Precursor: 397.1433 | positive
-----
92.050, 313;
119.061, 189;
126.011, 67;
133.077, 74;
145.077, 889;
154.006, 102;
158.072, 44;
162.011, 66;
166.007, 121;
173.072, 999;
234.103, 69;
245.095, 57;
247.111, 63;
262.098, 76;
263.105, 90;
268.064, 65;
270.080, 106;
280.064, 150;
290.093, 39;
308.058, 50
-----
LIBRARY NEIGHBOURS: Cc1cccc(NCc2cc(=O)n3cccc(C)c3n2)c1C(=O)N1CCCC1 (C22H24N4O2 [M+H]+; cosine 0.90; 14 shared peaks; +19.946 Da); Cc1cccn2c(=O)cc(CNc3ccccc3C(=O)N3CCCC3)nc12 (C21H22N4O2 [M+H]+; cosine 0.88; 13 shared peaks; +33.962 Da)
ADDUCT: [M+H]+
FORMULA: C21H21ClN4O2
SMILES: Cc1cccn2c(=O)cc(CNc3ccc(Cl)cc3C(=O)N3CCCC3)nc12
INSTRUMENT: Bruker timsTOF Pro 2
COLLISION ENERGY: 60 eV
CCS: 190.9
